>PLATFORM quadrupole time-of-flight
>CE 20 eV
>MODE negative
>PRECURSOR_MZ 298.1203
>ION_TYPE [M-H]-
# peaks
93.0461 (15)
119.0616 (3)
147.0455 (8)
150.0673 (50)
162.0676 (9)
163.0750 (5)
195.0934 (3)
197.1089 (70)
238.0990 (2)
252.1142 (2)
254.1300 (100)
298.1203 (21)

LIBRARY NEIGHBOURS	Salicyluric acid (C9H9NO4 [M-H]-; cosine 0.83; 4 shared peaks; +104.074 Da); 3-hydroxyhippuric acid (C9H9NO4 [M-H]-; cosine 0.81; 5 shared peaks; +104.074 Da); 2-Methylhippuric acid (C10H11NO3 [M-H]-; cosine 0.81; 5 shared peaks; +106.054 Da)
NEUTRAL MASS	299.1270
CANDIDATE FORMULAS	C16H17N3O3 (+2.0 ppm), C14H19F2N3S (+2.7 ppm), C12H21F3NO2P (+4.6 ppm), C8H22ClN7OS (-6.5 ppm); 31 CHNOPSFCl formulas within 10 ppm
FORMULA	C16H17N3O3
FRAGMENTS	254.1300 C15H16N3O-; 163.0750 C10H11O2-; 162.0676 C8H8N3O-; 150.0673 C7H8N3O-; 147.0455 C9H7O2-; 93.0461 C5H5N2-
SMILES	Cc1ncncc1C(=O)N(C)C(Cc1ccccc1)C(=O)O
